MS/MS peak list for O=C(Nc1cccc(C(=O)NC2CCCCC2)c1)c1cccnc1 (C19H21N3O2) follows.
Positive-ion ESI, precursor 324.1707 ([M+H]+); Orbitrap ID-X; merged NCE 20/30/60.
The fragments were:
55.0540 (10, C4H7+), 78.0335 (2, C5H4N+), 106.0284 (24, C6H4NO+), 169.0757 (6, C11H9N2+), 170.0597 (15, C11H8NO+), 197.0706 (20, C12H9N2O+), 215.0814 (2, C12H11N2O2+), 225.0658 (100, C13H9N2O2+), 242.0923 (38, C13H12N3O2+), 324.1706 (21, C19H22N3O2+)
